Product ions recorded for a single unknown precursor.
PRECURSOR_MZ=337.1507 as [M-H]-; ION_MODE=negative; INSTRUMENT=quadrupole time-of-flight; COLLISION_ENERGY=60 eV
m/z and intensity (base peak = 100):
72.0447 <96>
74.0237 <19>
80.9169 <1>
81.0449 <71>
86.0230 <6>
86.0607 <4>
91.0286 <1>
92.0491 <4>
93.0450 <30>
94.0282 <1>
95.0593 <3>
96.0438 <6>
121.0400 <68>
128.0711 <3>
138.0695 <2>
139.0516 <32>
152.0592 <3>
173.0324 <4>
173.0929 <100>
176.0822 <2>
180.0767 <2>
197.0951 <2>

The [M-H]- assignment implies a neutral mass of 337.1507 + 1.0073 = 338.1580 Da.
Formula: C15H22N4O5, -3.1 ppm, RDBE 7 (one of 44 candidates at 10 ppm).
Main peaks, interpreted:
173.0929 C7H13N2O3-, loss of C8H8N2O2
139.0516 C6H7N2O2-, loss of C9H14N2O3
121.0400 C6H5N2O-, loss of C9H16N2O4
96.0438 C5H6NO-, loss of C10H15N3O4
93.0450 C5H5N2-, loss of C10H16N2O5
86.0230 C3H4NO2-, loss of C12H17N3O3
81.0449 C4H5N2-, loss of C11H16N2O5
74.0237 C2H4NO2-, loss of C13H17N3O3; glycinate
72.0447 C3H6NO-, loss of C12H15N3O4
These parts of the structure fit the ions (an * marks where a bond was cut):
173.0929 *N1CCOC(CN(*)CC(=O)O)C1
121.0400 *C(=O)Cn1cc(C)cn1
96.0438 *CC1CN(*)CCO1
93.0450 *Cn1cc(C)cn1
So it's CC(=O)N(CC(=O)O)CC1CN(C(=O)Cn2cc(C)cn2)CCO1, which fits C15H22N4O5.
